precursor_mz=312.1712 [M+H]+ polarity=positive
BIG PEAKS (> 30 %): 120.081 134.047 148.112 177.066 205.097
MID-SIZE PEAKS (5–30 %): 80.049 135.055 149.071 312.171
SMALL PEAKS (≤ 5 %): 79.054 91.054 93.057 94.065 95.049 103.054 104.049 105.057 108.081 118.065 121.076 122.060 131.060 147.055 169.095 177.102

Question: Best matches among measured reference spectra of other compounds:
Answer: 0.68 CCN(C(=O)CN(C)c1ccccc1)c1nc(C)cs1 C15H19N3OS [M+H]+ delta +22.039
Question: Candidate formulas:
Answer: C12H27Cl2N5 (-1.4 ppm), C9H23FN7O2P (+1.4 ppm), C18H21N3O2 (+1.8 ppm), C15H22FN3O3 (-1.9 ppm), C15H25ClF3N (+3.7 ppm); 14 CHNOPSFCl formulas within 5 ppm
Question: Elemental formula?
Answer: C18H21N3O2
Question: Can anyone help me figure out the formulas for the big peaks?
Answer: 205.097 C11H13N2O2+; 177.066 C9H9N2O2+; 148.112 C10H14N+; 134.047 C7H6N2O+; 120.081 C8H10N+
Question: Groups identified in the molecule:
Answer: lactam; aniline nitrogen; benzene ring
Question: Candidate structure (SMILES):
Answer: CN(CCCNc1cccc2c1NC(=O)CO2)c1ccccc1
Question: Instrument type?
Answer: Orbitrap ID-X
Question: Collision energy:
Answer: stepped or merged NCE 20/30/60
